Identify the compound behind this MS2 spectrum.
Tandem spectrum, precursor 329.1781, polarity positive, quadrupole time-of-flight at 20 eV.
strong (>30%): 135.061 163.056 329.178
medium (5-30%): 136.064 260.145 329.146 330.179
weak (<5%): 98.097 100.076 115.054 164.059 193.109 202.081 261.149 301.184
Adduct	[M+H]+
Neutral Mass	328.1699
Precursor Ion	C18H22FN4O+
Fragments	260.145 C16H19FNO+; 163.056 C10H8FO+; 135.061 C9H8F+
Formula	C18H21FN4O
Rdbe	10
Groups	amide, benzene ring, piperidine, aryl fluoride
Smiles	O=C(N1CCC(Cn2cncn2)CC1)C1(c2ccccc2F)CC1
